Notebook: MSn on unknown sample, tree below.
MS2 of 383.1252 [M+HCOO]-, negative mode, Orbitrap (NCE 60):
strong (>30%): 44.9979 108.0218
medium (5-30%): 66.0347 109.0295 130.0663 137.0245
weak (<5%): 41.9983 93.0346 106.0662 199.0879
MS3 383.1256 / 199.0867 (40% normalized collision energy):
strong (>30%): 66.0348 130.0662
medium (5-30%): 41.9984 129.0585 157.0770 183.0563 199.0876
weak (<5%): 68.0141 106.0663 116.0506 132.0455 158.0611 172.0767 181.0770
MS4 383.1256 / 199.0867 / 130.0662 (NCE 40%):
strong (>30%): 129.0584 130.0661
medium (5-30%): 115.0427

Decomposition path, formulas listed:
C20H19N2O6-, minus C8H8O5 gives C12H11N2O-, minus C3H3NO gives C9H8N-
{"formula": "C19H18N2O4", "smiles": "Cc1ccccc1NC(=O)NCC#CCOc1ccc2c(c1)OCO2"}
